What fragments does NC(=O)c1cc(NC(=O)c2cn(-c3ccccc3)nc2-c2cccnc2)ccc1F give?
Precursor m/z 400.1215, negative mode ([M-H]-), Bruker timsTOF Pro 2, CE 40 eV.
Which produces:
116.0503 (29.2)
136.0211 (7.3) "C7H3FNO-"
143.0613 (3.9) "C9H7N2-"
153.0457 (3.9) "C10H5N2-"
159.0216 (4.7) "C8H3N2O2-"
179.0267 (3.6) "C8H4FN2O2-"
220.0882 (100.0) "C14H10N3-"
CCS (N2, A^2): 203.3
